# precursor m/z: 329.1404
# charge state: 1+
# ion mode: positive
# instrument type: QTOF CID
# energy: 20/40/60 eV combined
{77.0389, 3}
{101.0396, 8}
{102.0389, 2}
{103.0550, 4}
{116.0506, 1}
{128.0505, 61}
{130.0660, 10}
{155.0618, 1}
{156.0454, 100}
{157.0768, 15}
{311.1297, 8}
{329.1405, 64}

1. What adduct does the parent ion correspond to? [M+H]+
2. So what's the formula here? C20H16N4O
3. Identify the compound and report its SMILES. O=C(NCc1ccccc1-n1ccnc1)c1cccc2cccnc12
